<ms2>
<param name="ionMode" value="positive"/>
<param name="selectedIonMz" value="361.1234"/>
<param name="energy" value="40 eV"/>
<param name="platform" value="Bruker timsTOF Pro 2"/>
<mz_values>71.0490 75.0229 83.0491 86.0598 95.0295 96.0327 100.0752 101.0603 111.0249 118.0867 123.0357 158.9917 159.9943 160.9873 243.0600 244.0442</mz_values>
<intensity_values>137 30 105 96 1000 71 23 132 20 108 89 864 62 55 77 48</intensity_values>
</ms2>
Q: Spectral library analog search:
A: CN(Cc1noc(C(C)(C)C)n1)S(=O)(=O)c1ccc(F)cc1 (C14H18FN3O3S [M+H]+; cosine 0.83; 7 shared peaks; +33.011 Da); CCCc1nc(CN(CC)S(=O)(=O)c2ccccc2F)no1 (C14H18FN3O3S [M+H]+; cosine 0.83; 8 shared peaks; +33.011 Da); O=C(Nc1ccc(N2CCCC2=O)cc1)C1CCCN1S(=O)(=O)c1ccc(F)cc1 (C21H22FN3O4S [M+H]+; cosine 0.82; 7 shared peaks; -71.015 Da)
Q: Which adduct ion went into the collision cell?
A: [M+H]+
Q: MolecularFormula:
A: C15H21FN2O5S
Q: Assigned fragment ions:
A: 158.9917 C6H4FO2S+; 95.0295 C6H4F+; 71.0490 C4H7O+
Q: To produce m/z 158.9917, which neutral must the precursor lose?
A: C9H18N2O3
Q: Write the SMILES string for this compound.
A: O=C(CCCNS(=O)(=O)c1ccc(F)cc1)NC1(CO)CCOC1
